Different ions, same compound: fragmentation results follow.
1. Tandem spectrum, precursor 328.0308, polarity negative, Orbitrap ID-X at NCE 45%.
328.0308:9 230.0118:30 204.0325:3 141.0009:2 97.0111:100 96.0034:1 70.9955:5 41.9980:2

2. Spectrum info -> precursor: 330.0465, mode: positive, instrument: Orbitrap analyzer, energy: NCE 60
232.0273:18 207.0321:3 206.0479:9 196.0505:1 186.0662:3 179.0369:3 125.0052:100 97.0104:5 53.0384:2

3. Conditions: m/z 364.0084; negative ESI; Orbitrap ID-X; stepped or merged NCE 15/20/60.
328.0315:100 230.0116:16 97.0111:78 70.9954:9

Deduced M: 329.0381 from 328.0308 as [M-H]-, 329.0392 from 330.0465 as [M+H]+, 329.0390 from 364.0084 as [M+Cl]-.
Which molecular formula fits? C16H12ClN3OS
Fragment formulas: from the [M+Cl]- precursor, 328.0315 C16H11ClN3OS-; 230.0116 C11H5ClN3O-; 97.0111 C5H5S-
Structure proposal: Cc1ccsc1C(=O)Nc1cnc(-c2ccc(Cl)cc2)nc1
Chemical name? N-[2-(4-chlorophenyl)pyrimidin-5-yl]-3-methylthiophene-2-carboxamide
